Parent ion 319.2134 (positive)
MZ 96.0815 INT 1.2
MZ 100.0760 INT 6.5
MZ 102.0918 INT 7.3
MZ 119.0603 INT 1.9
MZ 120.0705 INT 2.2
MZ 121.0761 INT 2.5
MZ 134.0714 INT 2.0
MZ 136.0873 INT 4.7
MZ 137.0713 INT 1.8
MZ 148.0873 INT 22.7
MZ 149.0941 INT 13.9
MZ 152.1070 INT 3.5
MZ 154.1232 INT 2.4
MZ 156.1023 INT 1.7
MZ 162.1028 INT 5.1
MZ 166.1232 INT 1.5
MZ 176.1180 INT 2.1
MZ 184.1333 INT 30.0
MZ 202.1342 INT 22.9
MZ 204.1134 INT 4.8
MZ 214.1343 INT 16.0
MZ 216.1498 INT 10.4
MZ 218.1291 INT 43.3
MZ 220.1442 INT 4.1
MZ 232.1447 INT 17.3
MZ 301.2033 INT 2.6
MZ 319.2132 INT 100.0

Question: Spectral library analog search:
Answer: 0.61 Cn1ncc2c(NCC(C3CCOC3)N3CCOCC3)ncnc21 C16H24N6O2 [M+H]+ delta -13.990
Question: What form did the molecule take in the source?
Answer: [M+H]+
Question: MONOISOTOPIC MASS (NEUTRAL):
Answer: 318.2056
Question: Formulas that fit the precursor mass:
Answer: C17H26N4O2 (+1.7 ppm), C17H34OS2 (+3.2 ppm), C12H24F2N8 (-9.7 ppm); 13 CHNOPSFCl formulas within 10 ppm
Question: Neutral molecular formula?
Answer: C17H26N4O2
Question: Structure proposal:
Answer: OC1(CN2CCOCC2)CCN(c2ccnc(C3CC3)n2)CC1
Question: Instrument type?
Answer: Bruker timsTOF Pro 2
Question: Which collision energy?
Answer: 40 eV
Question: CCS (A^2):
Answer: 183.8
